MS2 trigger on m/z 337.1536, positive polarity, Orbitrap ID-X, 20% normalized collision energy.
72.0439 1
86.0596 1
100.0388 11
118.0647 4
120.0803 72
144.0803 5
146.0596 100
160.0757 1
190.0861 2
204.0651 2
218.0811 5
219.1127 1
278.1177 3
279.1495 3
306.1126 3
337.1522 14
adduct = [M+H]+
candidate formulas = C15H29ClN2S2 (+0.8 ppm), C7H23Cl2FN10 (-1.5 ppm), C10H18F2N8O3 (-2.0 ppm), C20H20N2O3 (-3.2 ppm); 26 CHNOPSFCl formulas within 5 ppm
formula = C20H20N2O3
fragments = 278.1177 C18H16NO2+; 218.0811 C12H12NO3+; 146.0596 C9H8NO+; 144.0803 C10H10N+; 120.0803 C8H10N+; 118.0647 C8H8N+; 100.0388 C4H6NO2+
groups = amide; lactam; benzene ring; morpholine
smiles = CN1C(=O)COC(C(=O)N2Cc3ccccc3C2)C1c1ccccc1
